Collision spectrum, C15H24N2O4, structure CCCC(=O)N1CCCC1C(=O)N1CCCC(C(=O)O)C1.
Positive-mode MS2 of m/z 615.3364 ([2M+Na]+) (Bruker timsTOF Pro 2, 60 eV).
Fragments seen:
190.0847 (6, C9H13NNaO2+), 208.0950 (9, C9H15NNaO3+), 319.1635 (100, C15H24N2NaO4+)
